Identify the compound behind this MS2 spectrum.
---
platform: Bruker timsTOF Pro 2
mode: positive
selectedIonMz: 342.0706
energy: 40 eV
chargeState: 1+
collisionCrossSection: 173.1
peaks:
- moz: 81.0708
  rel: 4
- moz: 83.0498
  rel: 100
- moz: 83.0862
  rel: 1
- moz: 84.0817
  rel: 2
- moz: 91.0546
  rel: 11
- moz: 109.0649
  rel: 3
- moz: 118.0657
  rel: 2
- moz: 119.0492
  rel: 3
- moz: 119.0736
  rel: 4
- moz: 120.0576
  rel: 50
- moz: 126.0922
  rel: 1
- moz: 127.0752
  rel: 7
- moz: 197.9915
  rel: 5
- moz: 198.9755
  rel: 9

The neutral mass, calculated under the [M+H]+ assumption, is 342.0706 - 1.0073 = 341.0633 Da.
Elemental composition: C15H20BrNO3, +2.0 ppm, RDBE 6.
The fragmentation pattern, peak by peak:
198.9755 C8H8BrO+, loss of C7H13NO2
127.0752 C7H11O2+, loss of C8H10BrNO
120.0576 C8H8O+, loss of C7H13BrNO2
91.0546 C7H7+, loss of C8H14BrNO3; benzyl/tropylium
83.0498 C5H7O+, loss of C10H14BrNO2
Give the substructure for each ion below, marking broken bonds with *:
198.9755 *C(CO)c1cccc(Br)c1
127.0752 *C(=O)CC1CCOCC1
120.0576 *c1cccc(C(*)CO)c1
83.0498 *C1CCOCC1
The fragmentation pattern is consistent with O=C(CC1CCOCC1)NC(CO)c1cccc(Br)c1, formula C15H20BrNO3.
